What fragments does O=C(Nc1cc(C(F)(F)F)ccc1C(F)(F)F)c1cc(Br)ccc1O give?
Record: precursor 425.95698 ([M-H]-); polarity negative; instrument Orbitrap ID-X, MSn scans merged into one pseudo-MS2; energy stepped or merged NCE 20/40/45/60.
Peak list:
- Abundant, above 30% of base peak: 228.02464 [C8H4F6N-]	425.95515 [C15H7BrF6NO2-]
- Less abundant, 5-30%: 78.91869 [Br-]	168.00650 [C8HF3N-]	170.94494 [C6H4BrO-]	188.01252 [C8H2F4N-]	195.93993 [C7H3BrNO-]
- Low abundance, below 5%: 98.00352	148.00033	229.00859
